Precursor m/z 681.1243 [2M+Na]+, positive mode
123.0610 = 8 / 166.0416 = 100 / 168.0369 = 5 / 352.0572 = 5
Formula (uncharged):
C13H16FN3O2S2
Identity:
3-{[1-(2-fluorophenyl)ethanesulfonyl]methyl}-N,N-dimethyl-1,2,4-thiadiazol-5-amine
SMILES:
CC(c1ccccc1F)S(=O)(=O)Cc1nsc(N(C)C)n1
MS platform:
Bruker timsTOF Pro 2
CE:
60 eV
Collision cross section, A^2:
247.8
